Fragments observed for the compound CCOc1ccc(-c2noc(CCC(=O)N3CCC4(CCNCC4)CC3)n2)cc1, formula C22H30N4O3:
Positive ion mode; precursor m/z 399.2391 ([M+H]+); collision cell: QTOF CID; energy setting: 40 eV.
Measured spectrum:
237.1607 = 100%, 209.1656 = 5%, 189.0671 = 3%, 138.1288 = 80%, 110.0978 = 3%, 109.1020 = 13%
Collision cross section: 195.3
